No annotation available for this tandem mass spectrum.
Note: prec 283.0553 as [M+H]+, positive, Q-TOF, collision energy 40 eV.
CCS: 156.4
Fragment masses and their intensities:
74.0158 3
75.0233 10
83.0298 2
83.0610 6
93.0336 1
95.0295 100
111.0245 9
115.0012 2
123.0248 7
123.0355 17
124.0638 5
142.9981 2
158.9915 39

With [M+H]+ as the ion type, we get M = 283.0553 - 1.0073 = 282.0480.
Of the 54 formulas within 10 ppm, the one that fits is C12H11FN2O3S (+2.1 ppm, RDBE 8).
Explained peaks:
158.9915 C6H4FO2S+, loss of C6H8N2O
95.0295 C6H4F+, loss of C6H8N2O3S
83.0610 C4H7N2+, loss of C8H5FO3S
75.0233 C6H3+, loss of C6H9FN2O3S
Substructure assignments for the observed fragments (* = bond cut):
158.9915 *S(=O)(=O)c1ccccc1F
95.0295 *c1ccccc1F
75.0233 *c1ccccc1*
Spectrum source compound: O=S(=O)(Cc1nc(C2CC2)no1)c1ccccc1F, C12H11FN2O3S.
